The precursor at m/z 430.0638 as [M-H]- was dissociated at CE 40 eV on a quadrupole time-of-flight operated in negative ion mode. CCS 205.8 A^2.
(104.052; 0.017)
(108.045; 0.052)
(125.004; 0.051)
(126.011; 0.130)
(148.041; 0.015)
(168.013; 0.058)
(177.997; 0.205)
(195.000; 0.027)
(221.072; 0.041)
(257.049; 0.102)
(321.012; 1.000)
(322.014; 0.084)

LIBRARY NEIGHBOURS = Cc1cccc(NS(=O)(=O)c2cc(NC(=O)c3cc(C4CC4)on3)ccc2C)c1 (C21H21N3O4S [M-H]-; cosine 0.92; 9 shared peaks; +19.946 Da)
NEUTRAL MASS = 431.0707
FORMULA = C20H18ClN3O4S
SMILES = Cc1ccc(NC(=O)c2cc(C3CC3)on2)cc1S(=O)(=O)Nc1ccccc1Cl
NAME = N-{3-[(2-chlorophenyl)sulfamoyl]-4-methylphenyl}-5-cyclopropyl-1,2-oxazole-3-carboxamide
